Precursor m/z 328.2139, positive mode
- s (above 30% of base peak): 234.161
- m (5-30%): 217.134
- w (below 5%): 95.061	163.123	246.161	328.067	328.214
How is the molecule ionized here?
[M+H]+
Neutral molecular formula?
C18H25N5O
Fragmentation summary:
234.161 C13H20N3O+; 217.134 C13H17N2O+; 163.123 C10H15N2+; 95.061 C5H7N2+
Top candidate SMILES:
Cc1n[nH]cc1CNCCC(=O)N1CCN(c2ccccc2)CC1
MS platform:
Bruker timsTOF Pro 2
CE:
20 eV
CCS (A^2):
185.0
